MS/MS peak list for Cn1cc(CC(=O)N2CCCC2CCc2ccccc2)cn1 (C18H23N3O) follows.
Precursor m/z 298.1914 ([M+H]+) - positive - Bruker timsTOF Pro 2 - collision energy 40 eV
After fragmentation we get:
# mass/charge	Height %	ion
95.0611	100	C5H7N2+
91.0549	58	C7H7+
123.0562	41	C6H7N2O+
117.0709	32	C9H9+
176.1447	18	C12H18N+
131.0865	5	C10H11+
115.0555	5	C9H7+
298.1926	4	C18H24N3O+
81.0702	3	C6H9+
140.0834	3	C6H10N3O+
68.0493	2	C4H6N+
105.0703	2	C8H9+
CCS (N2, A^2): 170.4
